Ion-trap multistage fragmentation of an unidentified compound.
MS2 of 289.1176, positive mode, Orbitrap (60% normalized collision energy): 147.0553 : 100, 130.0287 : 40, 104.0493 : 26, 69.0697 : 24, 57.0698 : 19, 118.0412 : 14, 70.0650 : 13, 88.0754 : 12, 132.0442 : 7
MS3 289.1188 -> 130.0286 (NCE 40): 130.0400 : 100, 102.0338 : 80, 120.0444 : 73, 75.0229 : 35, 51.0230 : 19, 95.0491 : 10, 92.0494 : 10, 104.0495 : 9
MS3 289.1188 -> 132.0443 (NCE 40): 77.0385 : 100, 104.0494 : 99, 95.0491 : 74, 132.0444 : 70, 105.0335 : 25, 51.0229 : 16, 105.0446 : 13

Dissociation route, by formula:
C15H17N2O4+ -(C7H13NO3)-> C8H4NO+
C15H17N2O4+ -(C7H11NO3)-> C8H6NO+
In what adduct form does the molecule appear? [M+H-H2O]+. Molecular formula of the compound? C15H18N2O5. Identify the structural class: Benzoic acids and derivatives. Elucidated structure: O=C(O)CCCCCC(=O)NN=Cc1ccccc1C(=O)O. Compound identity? IDE1.
